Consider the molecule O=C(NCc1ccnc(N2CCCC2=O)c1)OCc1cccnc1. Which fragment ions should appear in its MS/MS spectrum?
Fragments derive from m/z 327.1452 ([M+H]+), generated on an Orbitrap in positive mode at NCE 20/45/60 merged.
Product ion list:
x: [65.038, 92.049, 94.065, 110.060, 190.097, 266.129, 283.156, 327.145]
relInt: [172, 999, 29, 59, 29, 56, 108, 910]
annotation: [null, "C6H6N+", "C6H8N+", "C6H8NO+", "C10H12N3O+", null, "C16H19N4O+", "C17H19N4O3+"]
